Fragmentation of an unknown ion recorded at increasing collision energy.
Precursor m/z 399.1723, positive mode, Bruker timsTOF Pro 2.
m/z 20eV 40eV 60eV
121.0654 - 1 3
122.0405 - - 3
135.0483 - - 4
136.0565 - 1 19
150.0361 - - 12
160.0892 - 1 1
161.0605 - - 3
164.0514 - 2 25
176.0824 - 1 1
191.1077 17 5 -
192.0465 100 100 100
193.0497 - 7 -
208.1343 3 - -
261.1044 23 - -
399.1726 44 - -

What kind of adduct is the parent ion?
[M+H]+
Assigned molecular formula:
C22H23FN2O4
Assigned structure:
COc1ccc(OC)c(C2CCCN2C(=O)c2cc3c(cc2F)NC(=O)CC3)c1
